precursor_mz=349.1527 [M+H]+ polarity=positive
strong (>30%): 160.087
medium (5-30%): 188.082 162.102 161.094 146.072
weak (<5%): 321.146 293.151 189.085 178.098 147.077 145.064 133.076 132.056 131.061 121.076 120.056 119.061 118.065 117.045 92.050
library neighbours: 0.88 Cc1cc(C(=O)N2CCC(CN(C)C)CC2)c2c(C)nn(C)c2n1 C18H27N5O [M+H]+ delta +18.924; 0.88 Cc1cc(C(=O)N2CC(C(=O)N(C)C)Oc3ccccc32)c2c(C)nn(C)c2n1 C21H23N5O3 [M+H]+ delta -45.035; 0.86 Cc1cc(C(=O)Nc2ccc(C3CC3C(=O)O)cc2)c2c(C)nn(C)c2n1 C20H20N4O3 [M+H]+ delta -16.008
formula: C17H16N8O
smiles: Cc1cc(C(=O)Nc2cccc(-n3cnnn3)c2)c2c(C)nn(C)c2n1
instrument: Bruker timsTOF Pro 2
collision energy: 40 eV
ccs: 175.2
